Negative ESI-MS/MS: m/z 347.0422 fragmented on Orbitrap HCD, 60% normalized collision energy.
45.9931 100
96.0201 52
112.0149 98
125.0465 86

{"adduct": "[M+HCOO]-", "neutral_mass": "302.0438", "formula": "C8H7F5N4O3", "fragments": "125.0465 C4H5N4O-, 112.0149 C3H2N3O2-, 96.0201 C3H2N3O-, 45.9931 NO2-", "groups": "amide; nitro; imidazole; trifluoromethyl", "name": "EF-5", "smiles": "O=C(Cn1ccnc1[N+](=O)[O-])NCC(F)(F)C(F)(F)F"}
